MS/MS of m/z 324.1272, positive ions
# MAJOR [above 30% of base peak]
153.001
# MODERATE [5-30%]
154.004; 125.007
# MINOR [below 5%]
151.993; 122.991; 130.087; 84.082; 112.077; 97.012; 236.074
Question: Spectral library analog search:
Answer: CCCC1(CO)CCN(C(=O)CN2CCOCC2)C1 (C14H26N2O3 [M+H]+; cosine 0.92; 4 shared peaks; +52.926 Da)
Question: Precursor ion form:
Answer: [M+H]+
Question: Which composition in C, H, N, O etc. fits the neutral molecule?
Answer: C16H21NO4S
Question: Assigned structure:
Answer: CC(C)S(=O)c1ccc(C(=O)N2CCC(C)(C(=O)O)C2)cc1
Question: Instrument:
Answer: Bruker timsTOF Pro 2
Question: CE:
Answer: 40 eV
Question: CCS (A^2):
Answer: 180.8
